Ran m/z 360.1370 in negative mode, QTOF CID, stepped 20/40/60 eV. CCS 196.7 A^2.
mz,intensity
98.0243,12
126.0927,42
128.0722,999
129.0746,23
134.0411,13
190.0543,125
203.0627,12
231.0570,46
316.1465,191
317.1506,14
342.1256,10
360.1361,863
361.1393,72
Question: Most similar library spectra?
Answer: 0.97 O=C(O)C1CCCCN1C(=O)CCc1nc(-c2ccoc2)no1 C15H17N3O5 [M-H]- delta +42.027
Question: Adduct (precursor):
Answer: [M-H]-
Question: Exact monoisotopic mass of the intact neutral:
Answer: 361.1438
Question: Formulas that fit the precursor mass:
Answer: C10H22ClF2N7O3 (+0.6 ppm), C18H20FN3O4 (+1.4 ppm), C16H20ClN7O (+6.9 ppm); 79 CHNOPSFCl formulas within 10 ppm
Question: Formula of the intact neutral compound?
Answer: C18H20FN3O4
Question: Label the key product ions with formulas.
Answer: 316.1465 C17H19FN3O2-; 231.0570 C12H8FN2O2-; 128.0722 C6H10NO2-
Question: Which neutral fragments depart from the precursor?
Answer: CO2 (carbon dioxide) to 316.1465
Question: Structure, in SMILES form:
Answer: C(Cc1nc(-c2ccc(C)c(F)c2)no1)C(=O)N1CCCCC1C(=O)O
